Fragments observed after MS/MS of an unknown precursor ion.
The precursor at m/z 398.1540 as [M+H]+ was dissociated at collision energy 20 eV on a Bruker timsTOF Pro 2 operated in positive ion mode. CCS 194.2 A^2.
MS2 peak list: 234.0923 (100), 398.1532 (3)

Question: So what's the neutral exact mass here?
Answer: 397.1460
Question: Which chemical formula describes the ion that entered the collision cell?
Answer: C21H24N3O3S+
Question: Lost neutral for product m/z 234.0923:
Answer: C5H12N2O2S
Question: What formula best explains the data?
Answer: C21H23N3O3S
Question: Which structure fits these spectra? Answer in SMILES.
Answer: O=C(NCCN1CCCS1(=O)=O)c1cn(Cc2ccccc2)c2ccccc12
